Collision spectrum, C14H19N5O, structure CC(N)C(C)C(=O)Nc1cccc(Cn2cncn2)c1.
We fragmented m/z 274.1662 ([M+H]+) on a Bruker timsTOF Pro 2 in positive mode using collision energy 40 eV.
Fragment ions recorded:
**strong (30-100%)** 106.0658 / 108.0814 / 162.0918
**medium (5-30%)** 70.0409 / 79.0551
**weak (0-5%)** 132.0449 / 144.0810 / 147.0686
